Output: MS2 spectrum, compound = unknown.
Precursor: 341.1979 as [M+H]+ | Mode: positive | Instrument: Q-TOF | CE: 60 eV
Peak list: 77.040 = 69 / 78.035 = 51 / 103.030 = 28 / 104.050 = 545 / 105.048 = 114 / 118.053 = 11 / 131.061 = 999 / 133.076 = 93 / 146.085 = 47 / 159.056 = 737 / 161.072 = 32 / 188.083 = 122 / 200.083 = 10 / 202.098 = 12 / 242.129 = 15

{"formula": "C19H24N4O2", "smiles": "c1cc(C(=O)N2CCCC(C(=O)NCC3CC3)C2)cc2nc(C)cn12"}
